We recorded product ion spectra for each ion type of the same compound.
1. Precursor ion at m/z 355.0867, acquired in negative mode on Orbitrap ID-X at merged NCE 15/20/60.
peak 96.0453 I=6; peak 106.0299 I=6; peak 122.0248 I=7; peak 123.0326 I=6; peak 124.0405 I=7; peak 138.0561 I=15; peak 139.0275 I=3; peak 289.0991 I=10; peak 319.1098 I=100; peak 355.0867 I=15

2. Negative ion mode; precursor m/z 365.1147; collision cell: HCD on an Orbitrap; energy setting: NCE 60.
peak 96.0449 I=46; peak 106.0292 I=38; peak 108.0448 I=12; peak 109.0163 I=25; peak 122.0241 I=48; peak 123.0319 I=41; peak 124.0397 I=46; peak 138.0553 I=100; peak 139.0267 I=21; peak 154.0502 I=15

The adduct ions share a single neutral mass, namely 320.1173 from 355.0867 as [M+Cl]-, 320.1165 from 365.1147 as [M+HCOO]-.
1. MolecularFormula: C16H17FN2O4
2. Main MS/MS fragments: from the [M+Cl]- precursor, 319.1098 C16H16FN2O4-, 289.0991 C15H14FN2O3-, 138.0561 C7H8NO2-, 124.0405 C6H6NO2-, 122.0248 C6H4NO2-
3. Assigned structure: COc1cn(CC(=O)NCc2ccc(F)cc2)c(CO)cc1=O
